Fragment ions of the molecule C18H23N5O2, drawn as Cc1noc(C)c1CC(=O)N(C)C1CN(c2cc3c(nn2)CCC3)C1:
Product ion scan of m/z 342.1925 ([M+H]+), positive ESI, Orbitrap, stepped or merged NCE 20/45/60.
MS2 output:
**big peaks** 174.1027 [C10H12N3+], 342.1926 [C18H24N5O2+]
**mid-size peaks** 148.0869 [C8H10N3+], 227.1293 [C13H15N4+]
**small peaks** 70.0650 [C4H8N+], 110.0600 [C6H8NO+], 146.0713 [C8H8N3+], 199.0979 [C11H11N4+]
